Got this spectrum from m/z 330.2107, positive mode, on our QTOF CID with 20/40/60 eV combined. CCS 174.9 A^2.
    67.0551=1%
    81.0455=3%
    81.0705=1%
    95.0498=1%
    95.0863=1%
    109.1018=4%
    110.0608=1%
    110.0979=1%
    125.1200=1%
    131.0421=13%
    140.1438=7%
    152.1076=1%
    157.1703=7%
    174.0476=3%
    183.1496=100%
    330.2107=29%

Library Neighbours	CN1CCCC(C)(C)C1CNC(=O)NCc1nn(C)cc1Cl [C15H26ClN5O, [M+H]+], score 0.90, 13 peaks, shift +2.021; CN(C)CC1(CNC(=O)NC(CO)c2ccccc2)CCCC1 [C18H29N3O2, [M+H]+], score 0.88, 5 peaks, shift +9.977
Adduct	[M+H]+
Candidate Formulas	C15H25F2N5O (+2.1 ppm), C15H28FN5S (-4.6 ppm), C18H24FN5 (+5.6 ppm), C14H29F2NO5 (+6.2 ppm); 14 CHNOPSFCl formulas within 10 ppm
Formula	C15H25F2N5O
Groups	tertiary amine, urea, piperidine, imidazole
Name	3-{[1-(difluoromethyl)-1H-imidazol-2-yl]methyl}-1-[(1,3,3-trimethylpiperidin-2-yl)methyl]urea
Smiles	CN1CCCC(C)(C)C1CNC(=O)NCc1nccn1C(F)F
